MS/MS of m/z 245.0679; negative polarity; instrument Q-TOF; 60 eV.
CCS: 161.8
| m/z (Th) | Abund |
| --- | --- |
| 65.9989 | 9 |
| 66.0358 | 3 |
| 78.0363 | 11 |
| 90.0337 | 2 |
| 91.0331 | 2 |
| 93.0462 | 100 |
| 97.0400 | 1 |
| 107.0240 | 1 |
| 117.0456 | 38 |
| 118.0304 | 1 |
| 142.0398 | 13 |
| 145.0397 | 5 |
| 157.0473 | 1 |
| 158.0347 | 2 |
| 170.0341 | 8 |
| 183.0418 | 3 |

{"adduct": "[M-H]-", "formula": "C11H10N4O3", "fragments": "170.0341 C9H4N3O-; 142.0398 C8H4N3-; 78.0363 C5H4N-; 65.9989 C3NO-", "neutral_losses": "C2H5NO2 (glycine) to 170.0341", "groups": "carboxylic acid, amide, pyridine, pyrazole", "smiles": "O=C(O)CNC(=O)c1cnn(-c2cccnc2)c1", "name": "2-{[1-(pyridin-3-yl)-1H-pyrazol-4-yl]formamido}acetic acid"}
